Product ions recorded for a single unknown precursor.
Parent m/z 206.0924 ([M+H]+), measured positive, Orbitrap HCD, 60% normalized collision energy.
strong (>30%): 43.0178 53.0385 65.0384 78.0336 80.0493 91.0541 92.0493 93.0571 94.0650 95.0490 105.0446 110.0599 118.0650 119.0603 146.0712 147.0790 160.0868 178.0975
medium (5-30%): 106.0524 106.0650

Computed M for [M+H]+: 206.0924 - 1.0073 = 205.0851
With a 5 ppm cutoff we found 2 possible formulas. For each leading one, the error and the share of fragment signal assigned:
C10H11N3O2 0.0 ppm, 100%
C5H12ClN7 +4.2 ppm, 19%
The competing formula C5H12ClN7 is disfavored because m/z 146.0712, explained by C10H11N3O2 as C8H8N3+, is not a subformula ion of it.
The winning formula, C10H11N3O2, shows a 0.0 ppm deviation and RDBE 7.
Interpretation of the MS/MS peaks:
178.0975 C9H12N3O+, loss of carbon monoxide (CO)
160.0868 C9H10N3+, loss of formic acid (or H2O + CO) (CH2O2)
147.0790 C8H9N3+, loss of C2H3O2
146.0712 C8H8N3+, loss of C2H4O2
Substructure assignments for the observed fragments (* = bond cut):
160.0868 *c1cc(C)nc2c1c(C)nn2C
Compound: Cc1cc(C(=O)O)c2c(C)nn(C)c2n1; Formula: C10H11N3O2
